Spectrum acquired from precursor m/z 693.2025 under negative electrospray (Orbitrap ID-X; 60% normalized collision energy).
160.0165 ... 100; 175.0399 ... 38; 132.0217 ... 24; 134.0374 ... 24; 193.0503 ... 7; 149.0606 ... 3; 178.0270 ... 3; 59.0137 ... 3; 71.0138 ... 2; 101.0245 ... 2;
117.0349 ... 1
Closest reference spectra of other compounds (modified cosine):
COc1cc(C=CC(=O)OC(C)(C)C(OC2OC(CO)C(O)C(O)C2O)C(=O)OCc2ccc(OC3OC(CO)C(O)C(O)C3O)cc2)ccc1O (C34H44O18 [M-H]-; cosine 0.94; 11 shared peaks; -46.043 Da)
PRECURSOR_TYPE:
[M-H]-
Neutral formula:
C32H38O17
Which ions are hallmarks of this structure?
59.0137 = acetate or sugar cross-ring ion
What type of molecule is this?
Cinnamic acids and derivatives / Hydroxycinnamic acids and derivatives
Which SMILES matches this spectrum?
COc1cc(C=CC(=O)OCC2OC(CO)(OC3OC(CO)C(O)C(O)C3O)C(OC(=O)C=Cc3ccc(O)c(OC)c3)C2O)ccc1O
So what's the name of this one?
helonioside A
